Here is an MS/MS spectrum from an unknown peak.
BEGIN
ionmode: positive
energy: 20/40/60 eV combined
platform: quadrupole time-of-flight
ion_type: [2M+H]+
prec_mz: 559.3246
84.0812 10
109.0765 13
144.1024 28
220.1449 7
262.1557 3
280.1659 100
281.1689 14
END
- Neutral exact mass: 279.1583
- Deduce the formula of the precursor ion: C28H43N6O6+
- Major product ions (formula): 280.1659 C14H22N3O3+; 220.1449 C12H18N3O+; 144.1024 C7H14NO2+; 109.0765 C6H9N2+; 84.0812 C5H10N+
- Composition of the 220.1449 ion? C12H18N3O+
- Diagnostic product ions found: 84.0812 = tetrahydropyridinium (piperidine type)
- Which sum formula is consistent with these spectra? C14H21N3O3
- What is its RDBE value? 6
- What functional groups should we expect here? carboxylic acid, amide, piperidine, pyrazole
- Elucidated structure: O=C(O)CC1CCCCN1C(=O)Cc1c(C)n[nH]c1C
